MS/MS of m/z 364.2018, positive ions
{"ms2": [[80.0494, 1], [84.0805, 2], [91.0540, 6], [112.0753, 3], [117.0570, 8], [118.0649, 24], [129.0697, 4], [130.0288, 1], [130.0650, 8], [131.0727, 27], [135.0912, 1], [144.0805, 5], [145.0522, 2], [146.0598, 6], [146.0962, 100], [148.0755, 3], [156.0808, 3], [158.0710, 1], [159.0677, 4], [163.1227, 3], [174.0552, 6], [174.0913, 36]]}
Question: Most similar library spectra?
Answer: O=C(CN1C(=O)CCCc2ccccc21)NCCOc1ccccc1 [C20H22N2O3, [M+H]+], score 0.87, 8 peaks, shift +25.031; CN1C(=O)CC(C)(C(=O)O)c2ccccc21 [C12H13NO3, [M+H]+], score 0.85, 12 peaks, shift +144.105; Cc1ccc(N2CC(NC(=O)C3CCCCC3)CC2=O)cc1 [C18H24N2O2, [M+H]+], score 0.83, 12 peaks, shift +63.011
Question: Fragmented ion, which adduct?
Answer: [M+H]+
Question: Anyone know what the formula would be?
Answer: C22H25N3O2
Question: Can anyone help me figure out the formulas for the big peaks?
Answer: 174.0913 C11H12NO+; 174.0552 C10H8NO2+; 146.0962 C10H12N+; 146.0598 C9H8NO+; 131.0727 C9H9N+; 130.0650 C9H8N+; 118.0649 C8H8N+; 117.0570 C8H7N+
Question: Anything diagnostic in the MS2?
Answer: 130.0650 = indolylmethyl (quinolinium)
Question: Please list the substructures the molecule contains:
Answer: amide, benzene ring, pyridine, indole
Question: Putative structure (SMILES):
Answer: CCOc1cccc2[nH]cc(CC(=O)NCC3(c4ccccn4)CCC3)c12
Question: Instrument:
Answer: Orbitrap ID-X
Question: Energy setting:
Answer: NCE 60%
